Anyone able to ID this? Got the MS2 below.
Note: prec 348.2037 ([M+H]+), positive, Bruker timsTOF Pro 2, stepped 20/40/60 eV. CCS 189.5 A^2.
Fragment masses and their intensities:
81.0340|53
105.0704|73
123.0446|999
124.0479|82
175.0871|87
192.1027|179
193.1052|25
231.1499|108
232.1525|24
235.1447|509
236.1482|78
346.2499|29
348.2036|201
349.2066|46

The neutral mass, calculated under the [M+H]+ assumption, is 348.2037 - 1.0073 = 347.1964 Da.
Formula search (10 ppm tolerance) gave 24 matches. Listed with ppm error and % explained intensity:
C14H26FN5O4 -1.3 ppm, 93%
C17H25N5O3 +2.0 ppm, 96%
C11H26N9O2P +4.9 ppm, 93%
Tied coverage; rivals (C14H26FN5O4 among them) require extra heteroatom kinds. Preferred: C17H25N5O3, +2.0 ppm, RDBE 8.
Peak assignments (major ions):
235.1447 C13H19N2O2+, loss of C4H7N3O
192.1027 C11H14NO2+, loss of C6H12N4O
175.0871 C10H11N2O+, loss of C7H15N3O2
123.0446 C7H7O2+, loss of C10H19N5O
81.0340 C5H5O+, loss of C12H21N5O2
For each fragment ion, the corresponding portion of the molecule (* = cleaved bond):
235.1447 *CN1CCC(NC(=O)c2cc(C)oc2C)CC1
123.0446 *C(=O)c1cc(C)oc1C
We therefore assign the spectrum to Cc1cc(C(=O)NC2CCN(Cc3nc(N(C)C)no3)CC2)c(C)o1, a compound of formula C17H25N5O3.
